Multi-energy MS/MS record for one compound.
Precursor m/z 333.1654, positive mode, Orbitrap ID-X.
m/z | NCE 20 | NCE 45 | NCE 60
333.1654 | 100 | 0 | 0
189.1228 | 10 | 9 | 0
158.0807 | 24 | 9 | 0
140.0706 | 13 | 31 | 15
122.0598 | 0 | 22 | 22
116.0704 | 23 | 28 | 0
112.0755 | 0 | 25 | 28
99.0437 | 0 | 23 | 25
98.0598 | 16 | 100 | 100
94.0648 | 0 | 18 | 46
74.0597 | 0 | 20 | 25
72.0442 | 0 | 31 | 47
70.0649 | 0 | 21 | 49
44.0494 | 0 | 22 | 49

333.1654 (C14H25N2O7+) is most intense at low collision energy but is overtaken by 98.0598 (C5H8NO+) at high collision energy.
ADDUCT	[M+H]+
FRAGMENTS	189.1228 C8H17N2O3+; 158.0807 C7H12NO3+; 140.0706 C7H10NO2+; 122.0598 C7H8NO+; 116.0704 C5H10NO2+; 112.0755 C6H10NO+; 99.0437 C5H7O2+; 98.0598 C5H8NO+
FORMULA	C14H24N2O7
SMILES	CNC1C(O)C(NC)C2OC3(O)C(=O)CC(C)OC3OC2C1O
NAME	Spectinomycin
REPORTED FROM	Streptomyces spectabilis, Streptomyces netropsis, among others
